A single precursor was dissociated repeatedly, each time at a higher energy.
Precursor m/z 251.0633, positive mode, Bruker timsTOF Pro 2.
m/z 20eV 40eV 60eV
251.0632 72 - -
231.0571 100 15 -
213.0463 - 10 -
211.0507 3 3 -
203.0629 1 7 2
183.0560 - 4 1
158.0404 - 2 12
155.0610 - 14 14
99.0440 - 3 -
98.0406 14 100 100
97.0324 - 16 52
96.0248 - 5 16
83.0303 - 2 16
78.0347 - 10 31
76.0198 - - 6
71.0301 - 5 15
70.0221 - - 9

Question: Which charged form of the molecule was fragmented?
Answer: [M+H]+
Question: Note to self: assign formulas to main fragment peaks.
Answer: 231.0571 C12H8FN2O2+; 97.0324 C5H4FN+; 96.0248 C5H3FN+
Question: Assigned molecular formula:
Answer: C12H8F2N2O2
Question: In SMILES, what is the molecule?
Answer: O=C(Nc1cc(O)cc(F)c1)c1ccncc1F
